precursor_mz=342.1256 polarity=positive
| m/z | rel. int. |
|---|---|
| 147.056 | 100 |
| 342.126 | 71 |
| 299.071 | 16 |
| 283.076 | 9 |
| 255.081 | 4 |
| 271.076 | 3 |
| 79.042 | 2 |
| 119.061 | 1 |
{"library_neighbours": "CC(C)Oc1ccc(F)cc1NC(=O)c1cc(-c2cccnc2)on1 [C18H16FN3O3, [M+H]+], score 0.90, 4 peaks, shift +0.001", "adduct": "[M+H]+", "formula": "C18H16FN3O3", "rdbe": "12", "name": "N-(4-fluoro-2-propoxyphenyl)-5-(pyridin-4-yl)-1,2-oxazole-3-carboxamide", "smiles": "CCCOc1cc(F)ccc1NC(=O)c1cc(-c2ccncc2)on1", "instrument": "Bruker timsTOF Pro 2", "collision_energy": "20 eV", "ccs": "195.5"}
